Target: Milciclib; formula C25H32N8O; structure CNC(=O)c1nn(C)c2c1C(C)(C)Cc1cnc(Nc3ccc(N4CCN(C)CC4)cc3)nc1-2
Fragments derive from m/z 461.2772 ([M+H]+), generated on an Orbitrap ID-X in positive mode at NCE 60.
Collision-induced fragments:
strong (>30%): 70.065 [C4H8N+] 58.065 [C3H8N+]
medium (5-30%): 176.131 [C11H16N2+] 72.081 [C4H10N+] 376.190 [C20H22N7O+] 372.158 [C20H18N7O+] 387.218 161.108 [C10H13N2+] 119.073 [C8H9N+] 71.073 [C4H9N+] 132.081 [C9H10N+] 404.221 [C22H26N7O+] 345.184 [C20H21N6+] 42.034 [C2H4N+] 56.049 [C3H6N+] 374.174 [C20H20N7O+]
